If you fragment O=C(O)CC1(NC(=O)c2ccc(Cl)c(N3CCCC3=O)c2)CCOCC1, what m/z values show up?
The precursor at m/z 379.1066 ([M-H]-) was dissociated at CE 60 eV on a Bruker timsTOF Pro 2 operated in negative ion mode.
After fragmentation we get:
MZ: [93.013,111.046,116.980,123.033,131.069,178.086,194.038,204.023,220.036,271.015,289.074,300.087]
I: [0.83,1.00,0.04,0.93,0.71,0.90,0.90,0.06,0.82,0.04,0.44,0.05]
Collision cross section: 192.9
